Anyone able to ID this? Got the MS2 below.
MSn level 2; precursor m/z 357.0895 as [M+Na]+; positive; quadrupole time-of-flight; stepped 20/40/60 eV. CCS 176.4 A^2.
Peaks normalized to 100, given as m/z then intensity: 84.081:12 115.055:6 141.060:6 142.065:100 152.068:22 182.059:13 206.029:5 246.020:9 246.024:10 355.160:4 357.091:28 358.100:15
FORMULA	C16H18N2O4S
GROUPS	carboxylic acid, sulfonamide, benzene ring, pyridine, pyrrolidine
SMILES	CC1(C(=O)O)CCCN1S(=O)(=O)Cc1cccc2cccnc12
